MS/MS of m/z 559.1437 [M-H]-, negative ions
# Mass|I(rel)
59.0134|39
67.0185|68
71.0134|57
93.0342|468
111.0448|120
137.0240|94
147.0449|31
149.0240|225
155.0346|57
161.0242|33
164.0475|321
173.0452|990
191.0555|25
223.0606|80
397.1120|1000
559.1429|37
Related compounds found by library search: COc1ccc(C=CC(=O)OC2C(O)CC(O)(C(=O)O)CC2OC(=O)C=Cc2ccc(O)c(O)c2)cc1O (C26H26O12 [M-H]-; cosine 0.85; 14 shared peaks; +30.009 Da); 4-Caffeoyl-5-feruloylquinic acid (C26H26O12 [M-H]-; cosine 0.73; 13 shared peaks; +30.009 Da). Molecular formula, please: C27H28O13. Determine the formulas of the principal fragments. 397.1120 C18H21O10-; 173.0452 C7H9O5-; 93.0342 C6H5O-. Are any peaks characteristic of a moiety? 59.0134 = acetate or sugar cross-ring ion. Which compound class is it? Organic oxygen compounds > Organooxygen compounds > Alcohols and polyols. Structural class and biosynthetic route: Shikimates and Phenylpropanoids; Phenylpropanoids (C6-C3); Cinnamic acids and derivatives. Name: 5-O-caffeoyl-4-O-sinapoylquinic acid. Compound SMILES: COc1cc(C=CC(=O)OC2C(O)CC(O)(C(=O)O)CC2OC(=O)C=Cc2ccc(O)c(O)c2)cc(OC)c1O. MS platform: Orbitrap ID-X. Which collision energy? NCE 15/20/60 merged.
